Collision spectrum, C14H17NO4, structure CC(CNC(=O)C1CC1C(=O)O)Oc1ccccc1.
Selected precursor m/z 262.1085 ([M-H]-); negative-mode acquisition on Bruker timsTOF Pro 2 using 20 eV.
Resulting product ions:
93.035; 100 <C6H5O->
124.076; 5 <C7H10NO->
168.067; 57 <C8H10NO3->
262.110; 37 <C14H16NO4->
Ion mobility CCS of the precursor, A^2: 166.2
